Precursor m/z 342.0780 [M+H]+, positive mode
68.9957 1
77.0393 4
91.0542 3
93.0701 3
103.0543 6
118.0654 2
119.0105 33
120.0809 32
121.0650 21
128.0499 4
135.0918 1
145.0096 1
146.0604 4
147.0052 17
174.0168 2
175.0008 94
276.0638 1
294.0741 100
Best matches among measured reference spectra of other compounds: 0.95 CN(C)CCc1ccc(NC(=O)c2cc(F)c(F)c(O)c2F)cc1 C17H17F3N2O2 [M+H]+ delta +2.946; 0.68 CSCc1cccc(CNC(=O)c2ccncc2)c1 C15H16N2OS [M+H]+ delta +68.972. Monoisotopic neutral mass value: 341.0697. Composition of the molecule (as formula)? C16H14F3NO2S. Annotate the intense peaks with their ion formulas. 294.0741 C15H11F3NO2+, 147.0052 C6H2F3O+, 146.0604 C9H8NO+, 128.0499 C9H6N+, 120.0809 C8H10N+, 119.0105 C5H2F3+, 103.0543 C8H7+, 93.0701 C7H9+. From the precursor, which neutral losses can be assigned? CH4S (methanethiol) to 294.0741. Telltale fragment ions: 91.0542 = benzyl/tropylium. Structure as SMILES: C(Cc1ccc(NC(=O)c2cc(F)c(F)c(O)c2F)cc1)SC. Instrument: Bruker timsTOF Pro 2. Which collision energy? 20/40/60 eV combined. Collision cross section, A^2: 178.9.
